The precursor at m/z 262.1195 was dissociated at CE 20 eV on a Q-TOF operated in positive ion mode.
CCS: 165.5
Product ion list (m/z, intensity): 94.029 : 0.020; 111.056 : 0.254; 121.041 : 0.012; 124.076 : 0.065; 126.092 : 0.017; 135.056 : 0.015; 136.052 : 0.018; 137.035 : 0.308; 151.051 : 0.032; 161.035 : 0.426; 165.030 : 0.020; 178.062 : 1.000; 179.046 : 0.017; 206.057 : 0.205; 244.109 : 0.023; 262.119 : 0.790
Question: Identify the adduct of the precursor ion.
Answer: [M+H]+
Question: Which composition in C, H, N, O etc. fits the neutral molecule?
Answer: C13H15N3O3
Question: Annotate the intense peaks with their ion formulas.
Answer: 206.057 C9H8N3O3+, 178.062 C8H8N3O2+, 137.035 C6H5N2O2+, 124.076 C7H10NO+, 111.056 C5H7N2O+
Question: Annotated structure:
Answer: CCC(C)c1cc(C(=O)Nc2ncccc2O)on1
